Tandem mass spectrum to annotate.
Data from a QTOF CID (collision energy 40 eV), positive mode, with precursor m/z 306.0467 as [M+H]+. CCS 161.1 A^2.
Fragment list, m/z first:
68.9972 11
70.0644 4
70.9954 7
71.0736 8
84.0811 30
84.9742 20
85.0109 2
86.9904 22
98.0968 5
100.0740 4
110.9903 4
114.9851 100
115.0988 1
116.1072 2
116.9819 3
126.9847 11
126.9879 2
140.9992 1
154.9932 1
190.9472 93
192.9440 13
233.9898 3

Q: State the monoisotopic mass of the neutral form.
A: 305.0392
Q: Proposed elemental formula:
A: C11H15NO5S2
Q: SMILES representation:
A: CC1C(C)OCCN1S(=O)(=O)c1ccc(C(=O)O)s1
